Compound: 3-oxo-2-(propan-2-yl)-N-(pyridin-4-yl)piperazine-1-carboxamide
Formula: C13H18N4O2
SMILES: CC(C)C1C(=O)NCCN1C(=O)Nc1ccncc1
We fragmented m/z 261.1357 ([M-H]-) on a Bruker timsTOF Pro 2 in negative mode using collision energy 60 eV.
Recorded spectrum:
85.067 (27, C5H9O-), 91.031 (5, C5H3N2-), 92.038 (7, C5H4N2-), 93.046 (100, C5H5N2-), 109.076 (8, C6H9N2-), 111.092 (5, C6H11N2-), 112.076 (21, C6H10NO-), 119.028 (4), 137.069 (3), 159.055 (3, C9H7N2O-), 202.063 (3, C10H8N3O2-)
CCS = 162.8
